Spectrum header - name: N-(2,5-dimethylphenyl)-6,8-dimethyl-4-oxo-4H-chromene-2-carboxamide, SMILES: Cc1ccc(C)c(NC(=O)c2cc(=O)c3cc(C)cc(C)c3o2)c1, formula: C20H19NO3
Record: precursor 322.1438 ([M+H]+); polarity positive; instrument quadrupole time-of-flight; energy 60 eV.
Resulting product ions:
30-100%: 175.074 [C11H11O2+]
5-30%: 193.104, 161.046
0-5%: 77.040 [C6H5+]
